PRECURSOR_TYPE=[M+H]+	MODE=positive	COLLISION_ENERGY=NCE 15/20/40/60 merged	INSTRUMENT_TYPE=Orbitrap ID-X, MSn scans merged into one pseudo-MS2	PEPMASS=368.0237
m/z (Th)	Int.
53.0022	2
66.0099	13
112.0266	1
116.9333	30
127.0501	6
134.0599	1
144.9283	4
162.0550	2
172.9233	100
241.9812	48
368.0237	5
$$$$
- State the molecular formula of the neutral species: C14H14BrN3O4
- Fragment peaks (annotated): 241.9812 C9H9BrNO2+; 172.9233 C5H2BrO2+; 116.9333 C3H2Br+
- Degree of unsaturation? 9
- In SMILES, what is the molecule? COc1nccnc1OC1CCN(C(=O)c2ccc(Br)o2)C1
